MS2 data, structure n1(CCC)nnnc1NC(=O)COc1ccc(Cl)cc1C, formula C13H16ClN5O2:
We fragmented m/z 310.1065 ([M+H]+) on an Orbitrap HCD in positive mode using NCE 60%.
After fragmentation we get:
# s (30-100%)
155.0256, 125.0150, 55.0288
# m (5-30%)
153.0212, 143.0256, 127.0306, 112.0502, 99.0424, 91.0539, 86.0457, 84.0553, 43.0289
